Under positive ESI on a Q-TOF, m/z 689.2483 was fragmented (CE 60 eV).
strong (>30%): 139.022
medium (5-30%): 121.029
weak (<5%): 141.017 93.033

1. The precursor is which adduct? [2M+H]+
2. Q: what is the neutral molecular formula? C18H20N2O3S
3. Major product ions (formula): 139.022 C7H7OS+; 121.029 C7H5O2+
4. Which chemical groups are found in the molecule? amide, phenol, benzene ring, piperazine, thiophene
5. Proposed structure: CCc1ccc(C(=O)N2CCN(C(=O)c3cccc(O)c3)CC2)s1
